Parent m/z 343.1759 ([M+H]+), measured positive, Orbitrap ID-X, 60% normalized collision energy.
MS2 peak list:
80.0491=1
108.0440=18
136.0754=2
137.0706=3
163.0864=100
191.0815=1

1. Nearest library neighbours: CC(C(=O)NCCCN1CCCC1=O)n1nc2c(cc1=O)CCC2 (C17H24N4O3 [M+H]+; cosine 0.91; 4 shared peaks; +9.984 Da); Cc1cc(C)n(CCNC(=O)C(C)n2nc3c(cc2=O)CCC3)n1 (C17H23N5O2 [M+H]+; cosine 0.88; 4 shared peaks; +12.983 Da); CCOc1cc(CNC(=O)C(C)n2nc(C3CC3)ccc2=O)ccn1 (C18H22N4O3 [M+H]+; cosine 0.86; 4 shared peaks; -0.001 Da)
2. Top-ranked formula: C18H22N4O3
3. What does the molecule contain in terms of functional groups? amide; pyridine
4. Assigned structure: CCOc1ccc(CNC(=O)C(C)n2nc3c(cc2=O)CCC3)cn1
